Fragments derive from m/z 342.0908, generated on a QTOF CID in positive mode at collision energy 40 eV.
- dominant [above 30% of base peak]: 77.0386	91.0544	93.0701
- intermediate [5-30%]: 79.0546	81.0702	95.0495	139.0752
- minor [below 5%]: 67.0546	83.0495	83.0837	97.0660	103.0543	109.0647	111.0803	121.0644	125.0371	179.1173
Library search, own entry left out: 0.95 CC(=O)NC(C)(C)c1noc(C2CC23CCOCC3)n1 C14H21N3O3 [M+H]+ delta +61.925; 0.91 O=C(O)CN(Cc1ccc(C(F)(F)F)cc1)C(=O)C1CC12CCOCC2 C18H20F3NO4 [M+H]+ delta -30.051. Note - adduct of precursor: [M+H]+. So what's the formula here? C16H17ClFNO4. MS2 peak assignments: 139.0752 C8H11O2+; 103.0543 C8H7+; 95.0495 C6H7O+; 93.0701 C7H9+; 91.0544 C7H7+; 81.0702 C6H9+; 79.0546 C6H7+; 77.0386 C6H5+. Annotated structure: O=C(O)C(NC(=O)C1CC12CCOCC2)c1ccc(Cl)c(F)c1. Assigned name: 2-(4-chloro-3-fluorophenyl)-2-({6-oxaspiro[2.5]octan-1-yl}formamido)acetic acid.
